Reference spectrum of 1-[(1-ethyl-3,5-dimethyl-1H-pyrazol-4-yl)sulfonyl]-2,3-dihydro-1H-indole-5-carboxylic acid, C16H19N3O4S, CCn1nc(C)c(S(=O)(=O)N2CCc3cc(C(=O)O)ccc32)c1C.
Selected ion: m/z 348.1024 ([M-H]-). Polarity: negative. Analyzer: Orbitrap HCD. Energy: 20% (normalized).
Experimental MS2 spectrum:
* 348.102	100 "C16H18N3O4S-"
* 304.113	35 "C15H18N3O2S-"
* 187.055	29 "C7H11N2O2S-"
* 161.048	77 "C9H7NO2-"
* 160.040	6 "C9H6NO2-"
